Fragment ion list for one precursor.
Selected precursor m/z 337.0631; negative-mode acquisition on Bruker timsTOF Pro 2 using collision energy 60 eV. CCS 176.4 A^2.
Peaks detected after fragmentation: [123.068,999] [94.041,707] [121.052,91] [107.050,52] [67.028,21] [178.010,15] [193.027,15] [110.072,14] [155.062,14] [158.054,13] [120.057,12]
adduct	[M-H]-
neutral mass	338.0701
precursor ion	C15H15Cl2N4O-
fragments	123.068 C5H7N4-; 121.052 C5H5N4-; 94.041 C4H4N3-
formula	C15H16Cl2N4O
rdbe	9
groups	amide; aniline nitrogen; benzene ring; pyrimidine; aryl chloride
smiles	CC(Cc1ccc(Cl)cc1Cl)C(=O)NCc1nccc(N)n1
